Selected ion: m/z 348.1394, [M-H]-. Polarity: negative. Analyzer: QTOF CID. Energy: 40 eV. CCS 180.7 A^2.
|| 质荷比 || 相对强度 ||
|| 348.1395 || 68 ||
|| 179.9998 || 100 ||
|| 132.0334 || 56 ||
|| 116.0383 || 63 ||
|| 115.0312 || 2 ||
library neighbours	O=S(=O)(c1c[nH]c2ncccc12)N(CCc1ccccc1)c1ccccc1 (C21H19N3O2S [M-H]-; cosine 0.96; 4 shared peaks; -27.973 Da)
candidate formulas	C17H23N3O3S (+1.9 ppm), C16H28ClNO3S (-3.3 ppm), C11H24N7O2PS (+4.9 ppm), C14H27N3O3S2 (-7.8 ppm); 61 CHNOPSFCl formulas within 10 ppm
formula	C17H23N3O3S
name	4-{1H-pyrrolo[2,3-b]pyridine-3-sulfonyl}-1-oxa-4-azaspiro[5.6]dodecane
smiles	O=S(=O)(c1c[nH]c2ncccc12)N1CCOC2(CCCCCC2)C1
